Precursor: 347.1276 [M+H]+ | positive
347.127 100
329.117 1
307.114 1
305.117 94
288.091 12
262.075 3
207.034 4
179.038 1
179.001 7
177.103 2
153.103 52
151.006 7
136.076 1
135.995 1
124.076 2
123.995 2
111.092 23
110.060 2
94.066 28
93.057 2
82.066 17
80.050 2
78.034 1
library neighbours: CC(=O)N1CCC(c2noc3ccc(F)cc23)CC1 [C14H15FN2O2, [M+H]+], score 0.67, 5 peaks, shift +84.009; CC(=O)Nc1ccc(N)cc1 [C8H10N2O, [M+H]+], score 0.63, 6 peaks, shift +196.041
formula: C17H19ClN4O2
groups: amide, lactam, tertiary amine, nitrile, benzene ring, pyrrolidine, aryl chloride
name: N-(3-chloro-4-cyanophenyl)-3-{4-oxo-3,9-diazabicyclo[4.2.1]nonan-9-yl}propanamide
smiles: N#Cc1ccc(NC(=O)CCN2C3CCC2CC(=O)NC3)cc1Cl
instrument: Bruker timsTOF Pro 2
collision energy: 20/40/60 eV combined
ccs: 193.0
